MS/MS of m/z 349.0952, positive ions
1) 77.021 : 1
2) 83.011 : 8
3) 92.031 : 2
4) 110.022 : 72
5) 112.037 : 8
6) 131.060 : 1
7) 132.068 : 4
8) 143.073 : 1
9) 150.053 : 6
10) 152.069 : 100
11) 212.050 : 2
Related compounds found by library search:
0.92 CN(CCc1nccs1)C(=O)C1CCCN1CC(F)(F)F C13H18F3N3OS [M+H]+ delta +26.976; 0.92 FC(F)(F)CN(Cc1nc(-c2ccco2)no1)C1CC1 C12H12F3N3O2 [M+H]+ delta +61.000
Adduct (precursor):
[M+H]+
Possible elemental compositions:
C13H15F3N4O2S (+3.3 ppm), C13H24ClF2O2PS (-3.4 ppm), C10H19F2N2O7P (-5.4 ppm), C14H16F3N2O3P (+8.2 ppm), C14H21ClN2O4S (-9.0 ppm); 109 CHNOPSFCl formulas within 10 ppm
Which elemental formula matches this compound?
C13H15F3N4O2S
Proposed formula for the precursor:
C13H16F3N4O2S+
Sum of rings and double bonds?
7
Structure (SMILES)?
N#Cc1cc(S(N)(=O)=O)ccc1NC1CCN(CC(F)(F)F)C1
Which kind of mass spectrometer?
Bruker timsTOF Pro 2
Which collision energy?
40 eV
Collision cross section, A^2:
176.4
